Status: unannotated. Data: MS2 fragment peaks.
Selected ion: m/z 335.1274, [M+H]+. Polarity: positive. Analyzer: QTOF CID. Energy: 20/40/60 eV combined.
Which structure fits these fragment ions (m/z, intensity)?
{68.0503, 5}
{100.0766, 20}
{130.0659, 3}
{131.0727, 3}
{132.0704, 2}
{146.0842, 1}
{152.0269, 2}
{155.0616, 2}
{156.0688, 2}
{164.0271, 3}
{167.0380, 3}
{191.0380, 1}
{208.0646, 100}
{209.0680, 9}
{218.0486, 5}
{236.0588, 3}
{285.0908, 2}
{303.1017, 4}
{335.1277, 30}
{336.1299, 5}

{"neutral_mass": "334.1197", "precursor_ion": "C16H20ClN4O2+", "neutral_losses": "CH4O (methanol) to 303.1017", "formula": "C16H19ClN4O2", "groups": "amide; methoxy; secondary amine; benzene ring; pyrrolidine; pyrazole; aryl chloride", "smiles": "COC1CNC(C(=O)Nc2cc(C)n(-c3cccc(Cl)c3)n2)C1"}
